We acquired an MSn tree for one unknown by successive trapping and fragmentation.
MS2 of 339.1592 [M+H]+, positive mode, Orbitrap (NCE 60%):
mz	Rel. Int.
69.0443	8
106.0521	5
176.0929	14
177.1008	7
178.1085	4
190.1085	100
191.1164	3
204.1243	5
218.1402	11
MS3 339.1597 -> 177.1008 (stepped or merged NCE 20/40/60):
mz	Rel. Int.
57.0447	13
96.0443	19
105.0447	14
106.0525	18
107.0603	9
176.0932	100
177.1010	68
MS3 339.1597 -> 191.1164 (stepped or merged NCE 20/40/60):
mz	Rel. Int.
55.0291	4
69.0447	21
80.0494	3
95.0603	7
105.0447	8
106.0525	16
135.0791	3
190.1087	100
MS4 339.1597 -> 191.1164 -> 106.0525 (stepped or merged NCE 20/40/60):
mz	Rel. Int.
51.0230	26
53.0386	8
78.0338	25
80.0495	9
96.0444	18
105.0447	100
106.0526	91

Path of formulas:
C14H23N6O2S+ -(C6H12NO2S)-> C8H11N5+
C14H23N6O2S+ -(C5H10NO2S)-> C9H13N5+
FORMULA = C14H22N6O2S
SMILES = CCS(=O)(=O)N1CCN(c2nnc(-c3cccn3C)n2C)CC1
